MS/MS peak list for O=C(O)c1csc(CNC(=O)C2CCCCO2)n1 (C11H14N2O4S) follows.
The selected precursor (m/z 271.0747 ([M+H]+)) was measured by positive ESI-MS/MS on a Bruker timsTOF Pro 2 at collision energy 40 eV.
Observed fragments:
225.0700/4 | 159.0231/5 | 141.9966/32 | 141.0126/51 | 129.9956/5 | 126.0014/15 | 111.9859/25 | 85.0656/100.
